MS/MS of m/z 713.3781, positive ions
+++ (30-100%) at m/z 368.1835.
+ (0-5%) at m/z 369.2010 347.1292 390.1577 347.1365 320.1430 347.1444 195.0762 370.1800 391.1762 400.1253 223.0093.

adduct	[2M+Na]+
formula	C20H27NO4
instrument	Bruker timsTOF Pro 2
collision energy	40 eV
ccs	257.9
